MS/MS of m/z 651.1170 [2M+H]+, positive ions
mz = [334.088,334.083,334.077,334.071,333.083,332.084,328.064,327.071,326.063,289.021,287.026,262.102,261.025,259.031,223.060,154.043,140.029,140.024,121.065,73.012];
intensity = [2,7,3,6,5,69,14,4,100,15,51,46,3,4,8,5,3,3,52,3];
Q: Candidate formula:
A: C13H15N3O3S2
Q: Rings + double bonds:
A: 8
Q: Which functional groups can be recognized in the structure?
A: sulfone, methoxy, benzene ring
Q: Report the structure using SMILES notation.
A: c1ccc(OC)cc1CS(=O)(=O)c1nnc(NCC=C)s1
Q: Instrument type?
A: Bruker timsTOF Pro 2
Q: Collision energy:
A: 20/40/60 eV combined
Q: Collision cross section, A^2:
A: 237.0
